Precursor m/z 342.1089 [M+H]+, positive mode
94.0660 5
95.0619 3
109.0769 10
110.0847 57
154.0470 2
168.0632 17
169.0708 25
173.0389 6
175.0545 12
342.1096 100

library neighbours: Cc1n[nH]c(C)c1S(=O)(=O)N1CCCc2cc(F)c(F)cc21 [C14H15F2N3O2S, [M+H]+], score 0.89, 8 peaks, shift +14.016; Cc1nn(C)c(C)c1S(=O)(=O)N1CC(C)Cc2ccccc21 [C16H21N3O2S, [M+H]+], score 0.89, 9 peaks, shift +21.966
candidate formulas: C16H21FNO2PS (+0.5 ppm), C15H17F2N3O2S (+2.0 ppm), C8H17F5N5O2P (-7.0 ppm), C13H16F5N3S (+9.1 ppm), C13H25FNO2PS2 (-9.4 ppm); 81 CHNOPSFCl formulas within 10 ppm
formula: C15H17F2N3O2S
fragments: 168.0632 C9H8F2N+, 110.0847 C6H10N2+
smiles: Cc1nn(C)c(C)c1S(=O)(=O)N1CCCc2cc(F)c(F)cc21
instrument: Bruker timsTOF Pro 2
collision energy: stepped 20/40/60 eV
